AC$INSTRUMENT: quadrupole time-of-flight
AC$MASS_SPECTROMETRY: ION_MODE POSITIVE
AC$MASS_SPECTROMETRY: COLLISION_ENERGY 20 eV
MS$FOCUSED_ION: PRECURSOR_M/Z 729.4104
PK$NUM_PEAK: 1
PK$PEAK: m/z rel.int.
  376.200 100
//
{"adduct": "[2M+Na]+", "formula": "C21H27N3O2", "precursor_ion": "C42H54N6NaO4+"}
